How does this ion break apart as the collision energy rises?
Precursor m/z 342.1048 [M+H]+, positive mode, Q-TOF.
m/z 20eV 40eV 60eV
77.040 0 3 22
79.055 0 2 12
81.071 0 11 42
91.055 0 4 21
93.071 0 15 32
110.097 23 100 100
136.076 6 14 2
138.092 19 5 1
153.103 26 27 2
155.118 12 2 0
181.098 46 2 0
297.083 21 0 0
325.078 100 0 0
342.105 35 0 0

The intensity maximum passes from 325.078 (C15H18ClN2O2S+) at low energy to 110.097 (C7H12N+) at high energy.
{"fragments": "325.078 C15H18ClN2O2S+; 297.083 C14H18ClN2OS+; 181.098 C9H13N2O2+; 155.118 C8H15N2O+; 153.103 C8H13N2O+; 138.092 C8H12NO+; 136.076 C8H10NO+; 110.097 C7H12N+", "formula": "C15H20ClN3O2S", "smiles": "s1c(Cl)ccc1CCNC(=O)N1CC2CCCC2(C(N)=O)C1"}
